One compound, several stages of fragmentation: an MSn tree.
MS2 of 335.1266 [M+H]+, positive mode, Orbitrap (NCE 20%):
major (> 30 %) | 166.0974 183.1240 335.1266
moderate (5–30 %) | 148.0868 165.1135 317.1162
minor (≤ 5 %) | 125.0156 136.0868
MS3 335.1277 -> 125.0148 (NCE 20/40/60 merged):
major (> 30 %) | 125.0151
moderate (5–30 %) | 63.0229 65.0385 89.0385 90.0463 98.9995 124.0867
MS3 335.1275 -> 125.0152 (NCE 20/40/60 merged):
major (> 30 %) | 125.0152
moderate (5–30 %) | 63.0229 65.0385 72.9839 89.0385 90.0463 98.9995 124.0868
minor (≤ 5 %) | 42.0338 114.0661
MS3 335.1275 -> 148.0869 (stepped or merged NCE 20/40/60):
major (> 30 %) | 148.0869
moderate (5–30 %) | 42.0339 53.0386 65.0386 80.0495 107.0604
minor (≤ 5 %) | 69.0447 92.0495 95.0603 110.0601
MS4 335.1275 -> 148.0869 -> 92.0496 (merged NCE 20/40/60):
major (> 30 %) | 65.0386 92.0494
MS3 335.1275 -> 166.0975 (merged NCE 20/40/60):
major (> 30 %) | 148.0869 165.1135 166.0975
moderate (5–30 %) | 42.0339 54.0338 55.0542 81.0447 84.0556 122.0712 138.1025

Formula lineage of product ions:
C16H20ClN4O2+ -(C9H14N4O2)-> C7H6Cl+
C16H20ClN4O2+ -(C9H14N4O2)-> C7H6Cl+
C16H20ClN4O2+ -(C8H10ClNO2)-> C8H10N3+ -(C2H4N2)-> C6H6N+
C16H20ClN4O2+ -(C8H8ClNO)-> C8H12N3O+
What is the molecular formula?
C16H19ClN4O2
Best-matching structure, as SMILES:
c1(Cl)ccccc1CC(=O)NCC1CCC(c2n[nH]c(C)n2)O1
